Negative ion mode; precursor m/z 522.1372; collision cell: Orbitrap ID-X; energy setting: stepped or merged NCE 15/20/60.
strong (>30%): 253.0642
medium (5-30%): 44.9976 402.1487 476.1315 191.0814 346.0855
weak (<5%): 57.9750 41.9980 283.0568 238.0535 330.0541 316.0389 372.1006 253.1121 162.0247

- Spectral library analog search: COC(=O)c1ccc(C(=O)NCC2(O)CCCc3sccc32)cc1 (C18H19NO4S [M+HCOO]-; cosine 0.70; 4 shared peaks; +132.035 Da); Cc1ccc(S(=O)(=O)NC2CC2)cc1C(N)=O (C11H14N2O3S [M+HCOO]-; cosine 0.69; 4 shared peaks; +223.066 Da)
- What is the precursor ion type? [M+HCOO]-
- What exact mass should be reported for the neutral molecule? 477.1392
- Possible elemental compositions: C22H27N3O5S2 (-0.5 ppm), C15H24FN9O4S2 (+2.8 ppm), C14H27Cl2F2N9OS (-3.0 ppm), C17H28ClF3N3O5P (-3.6 ppm), C16H23F4N3O9 (+4.1 ppm); 159 CHNOPSFCl formulas within 5 ppm
- What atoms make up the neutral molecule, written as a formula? C22H27N3O5S2
- Peak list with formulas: 476.1315 C22H26N3O5S2-; 253.0642 C11H13N2O3S-; 57.9750 CNS-; 41.9980 CNO-
- What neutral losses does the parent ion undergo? CH2O2 (formic acid from the adduct) to 476.1315
- Give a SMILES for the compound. CCCCN1C(SCC(=O)NCc2cccc(OC)c2OC)=NS(=O)(=O)c2ccccc21
